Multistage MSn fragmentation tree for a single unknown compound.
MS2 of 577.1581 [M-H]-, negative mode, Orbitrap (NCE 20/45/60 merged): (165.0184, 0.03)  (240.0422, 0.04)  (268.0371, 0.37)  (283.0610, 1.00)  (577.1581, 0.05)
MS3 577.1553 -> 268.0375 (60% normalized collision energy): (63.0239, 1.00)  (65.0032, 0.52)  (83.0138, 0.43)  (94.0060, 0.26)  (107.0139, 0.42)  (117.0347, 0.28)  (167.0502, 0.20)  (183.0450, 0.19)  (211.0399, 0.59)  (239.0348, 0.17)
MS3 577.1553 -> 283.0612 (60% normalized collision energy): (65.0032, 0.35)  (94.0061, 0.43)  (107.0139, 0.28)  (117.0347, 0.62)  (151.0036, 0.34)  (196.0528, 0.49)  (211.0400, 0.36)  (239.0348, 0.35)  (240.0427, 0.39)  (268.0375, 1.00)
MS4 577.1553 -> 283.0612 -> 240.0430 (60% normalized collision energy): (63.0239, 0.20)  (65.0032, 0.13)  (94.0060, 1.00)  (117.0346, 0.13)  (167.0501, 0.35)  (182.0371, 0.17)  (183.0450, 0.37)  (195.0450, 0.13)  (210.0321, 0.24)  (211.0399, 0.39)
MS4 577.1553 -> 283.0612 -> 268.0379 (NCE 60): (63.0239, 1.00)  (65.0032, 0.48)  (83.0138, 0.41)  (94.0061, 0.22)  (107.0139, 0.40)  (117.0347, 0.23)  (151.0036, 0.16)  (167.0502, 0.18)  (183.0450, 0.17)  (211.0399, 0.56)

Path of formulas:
C27H29O14- -(C12H21O9)-> C15H8O5-
C27H29O14- -(C11H18O9)-> C16H11O5- -(C2H3O)-> C14H8O4-
C27H29O14- -(C11H18O9)-> C16H11O5- -(CH3)-> C15H8O5-
formula: C27H30O14
class: Phenylpropanoids and polyketides / Flavonoids
np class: Shikimates and Phenylpropanoids / Flavonoids
smiles: COc1cc(OC2OC(COC3OCC(O)C(O)C3O)C(O)C(O)C2O)c2c(=O)cc(-c3ccc(O)cc3)oc2c1
name: Yuankanin
